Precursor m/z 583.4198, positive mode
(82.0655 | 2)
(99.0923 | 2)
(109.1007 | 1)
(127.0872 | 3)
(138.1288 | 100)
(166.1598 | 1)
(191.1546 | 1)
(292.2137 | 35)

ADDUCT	[2M+H]+
FORMULA	C15H25N5O
PRECURSOR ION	C30H51N10O2+
FRAGMENTS	292.2137 C15H26N5O+; 138.1288 C9H16N+; 127.0872 C6H11N2O+
GROUPS	amide, secondary amine, piperidine
SMILES	CCn1nncc1CNC(=O)C1NCCC2CCCCC21
INSTRUMENT	Bruker timsTOF Pro 2
COLLISION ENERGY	60 eV
CCS	233.2
